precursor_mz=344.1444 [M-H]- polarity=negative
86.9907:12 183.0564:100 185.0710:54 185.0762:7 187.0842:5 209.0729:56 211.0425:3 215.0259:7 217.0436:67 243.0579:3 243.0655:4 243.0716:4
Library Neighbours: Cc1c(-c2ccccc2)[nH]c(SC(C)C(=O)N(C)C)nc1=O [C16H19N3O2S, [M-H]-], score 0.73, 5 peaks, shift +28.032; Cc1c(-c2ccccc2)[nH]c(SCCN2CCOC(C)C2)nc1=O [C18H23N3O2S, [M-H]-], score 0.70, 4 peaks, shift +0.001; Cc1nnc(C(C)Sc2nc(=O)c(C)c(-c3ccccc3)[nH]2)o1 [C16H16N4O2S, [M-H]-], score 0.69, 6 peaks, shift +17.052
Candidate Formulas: C12H22F3N3O5 (+1.5 ppm), C18H23N3O2S (+1.7 ppm), C15H21F6NO (-3.1 ppm), C15H27ClF3NS (+3.5 ppm), C12H26Cl2FN5O (+5.3 ppm); 58 CHNOPSFCl formulas within 10 ppm
Formula: C18H23N3O2S
Fragments: 217.0436 C11H9N2OS-; 185.0710 C11H9N2O-; 183.0564 C11H7N2O-; 86.9907 C3H3OS-
Smiles: Cc1c(-c2ccccc2)[nH]c(SC(C)C(=O)N(C)C(C)C)nc1=O
Name: N-methyl-2-[(5-methyl-4-oxo-6-phenyl-1,4-dihydropyrimidin-2-yl)sulfanyl]-N-(propan-2-yl)propanamide
Instrument: Bruker timsTOF Pro 2
Collision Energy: 60 eV
Ccs: 189.4
